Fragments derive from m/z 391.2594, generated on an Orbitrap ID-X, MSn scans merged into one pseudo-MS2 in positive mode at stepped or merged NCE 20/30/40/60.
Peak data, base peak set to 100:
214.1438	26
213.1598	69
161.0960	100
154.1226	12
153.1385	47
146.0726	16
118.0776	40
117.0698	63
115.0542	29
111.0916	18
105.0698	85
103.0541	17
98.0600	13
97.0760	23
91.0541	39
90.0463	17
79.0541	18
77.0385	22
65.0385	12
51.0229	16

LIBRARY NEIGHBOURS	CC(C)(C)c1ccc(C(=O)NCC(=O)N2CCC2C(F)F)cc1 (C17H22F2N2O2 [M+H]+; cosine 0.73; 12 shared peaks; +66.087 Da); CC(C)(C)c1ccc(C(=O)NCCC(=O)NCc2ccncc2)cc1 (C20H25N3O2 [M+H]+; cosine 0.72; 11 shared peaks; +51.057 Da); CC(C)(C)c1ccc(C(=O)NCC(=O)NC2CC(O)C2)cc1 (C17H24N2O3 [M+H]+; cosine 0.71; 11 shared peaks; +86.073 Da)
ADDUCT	[M+H]+
NEUTRAL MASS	390.2519
CANDIDATE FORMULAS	C22H34N2O4 (+0.7 ppm), C21H39ClO4 (-4.0 ppm), C15H31FN8O3 (+4.6 ppm); 17 CHNOPSFCl formulas within 5 ppm
FORMULA	C22H34N2O4
FRAGMENTS	213.1598 C11H21N2O2+, 161.0960 C11H13O+, 117.0698 C9H9+
DIAGNOSTIC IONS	77.0385 = phenyl
GROUPS	ester; amide; methoxy; benzene ring
SMILES	COC(=O)C(CC(C)C)NC(=O)CCCNC(=O)c1ccc(C(C)(C)C)cc1
